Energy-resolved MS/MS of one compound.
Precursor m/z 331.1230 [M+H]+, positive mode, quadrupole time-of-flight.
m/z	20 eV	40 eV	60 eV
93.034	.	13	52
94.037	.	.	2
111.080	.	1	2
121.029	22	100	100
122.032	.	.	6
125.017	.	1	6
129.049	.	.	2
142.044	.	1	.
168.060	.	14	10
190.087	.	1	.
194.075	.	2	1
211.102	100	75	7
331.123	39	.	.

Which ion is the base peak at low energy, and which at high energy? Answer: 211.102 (C9H15N4S+) and 121.029 (C7H5O2+), respectively.
Write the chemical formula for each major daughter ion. 211.102 C9H15N4S+, 168.060 C7H10N3S+, 121.029 C7H5O2+, 93.034 C6H5O+. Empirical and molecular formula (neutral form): C16H18N4O2S. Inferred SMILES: O=C(c1ccc(O)cc1)N1CCN(c2nnc(C3CC3)s2)CC1.
